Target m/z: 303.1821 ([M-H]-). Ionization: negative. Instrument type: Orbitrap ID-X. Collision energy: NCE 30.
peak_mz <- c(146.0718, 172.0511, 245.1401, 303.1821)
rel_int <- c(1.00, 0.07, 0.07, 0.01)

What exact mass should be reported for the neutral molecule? 304.1899. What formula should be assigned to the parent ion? C16H23N4O2-. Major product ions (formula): 245.1401 C13H17N4O-, 172.0511 C9H6N3O-, 146.0718 C8H8N3-. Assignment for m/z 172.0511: C9H6N3O-. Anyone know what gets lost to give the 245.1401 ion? C3H6O. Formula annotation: C16H24N4O2. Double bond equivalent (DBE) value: 7. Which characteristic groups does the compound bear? alcohol; urea; pyridine; imidazole. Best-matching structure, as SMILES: C(C)CN(CC(C)(C)O)C(=O)Nc1ccn2cc(C)nc2c1.
